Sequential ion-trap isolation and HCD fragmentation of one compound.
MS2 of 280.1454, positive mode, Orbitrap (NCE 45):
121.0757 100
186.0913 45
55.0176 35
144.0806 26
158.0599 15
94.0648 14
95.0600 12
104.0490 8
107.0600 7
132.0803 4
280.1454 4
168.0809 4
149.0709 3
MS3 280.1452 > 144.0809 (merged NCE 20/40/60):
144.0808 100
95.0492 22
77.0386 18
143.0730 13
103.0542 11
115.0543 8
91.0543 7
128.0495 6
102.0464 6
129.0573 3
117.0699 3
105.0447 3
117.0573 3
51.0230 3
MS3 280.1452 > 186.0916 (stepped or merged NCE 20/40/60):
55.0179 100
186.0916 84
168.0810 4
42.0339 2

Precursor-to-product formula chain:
C17H18N3O+ -(C7H8N2O)-> C10H10N+
C17H18N3O+ -(C5H6N2)-> C12H12NO+
Adduct: [M+H]+
Formula: C17H17N3O
Name: Ramosetron
Smiles: Cn1cc(C(=O)C2CCc3nc[nH]c3C2)c2ccccc21
